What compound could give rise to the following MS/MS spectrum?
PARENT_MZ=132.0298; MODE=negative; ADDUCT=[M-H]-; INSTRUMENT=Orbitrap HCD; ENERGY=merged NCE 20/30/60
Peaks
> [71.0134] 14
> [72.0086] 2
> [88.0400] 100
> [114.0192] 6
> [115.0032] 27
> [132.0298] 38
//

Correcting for [M-H]-, the parent compound comes out at 132.0298 + 1.0073 = 133.0371 Da.
Unambiguously C4H7NO4: the only formula within 5 ppm (-3.2 ppm, RDBE 2).
So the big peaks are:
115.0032 C4H3O4-, loss of ammonia (H3N)
114.0192 C4H4NO3-, loss of water (H2O)
88.0400 C3H6NO2-, loss of carbon dioxide (CO2)
71.0134 C3H3O2-, loss of CH3NO2
What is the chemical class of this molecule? Organic acids and derivatives > Carboxylic acids and derivatives > Amino acids, peptides, and analogues
Natural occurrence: Caenorhabditis elegans, Homo sapiens and 21 more
Pretty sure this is NC(CC(=O)O)C(=O)O - formula checks out as C4H7NO4.
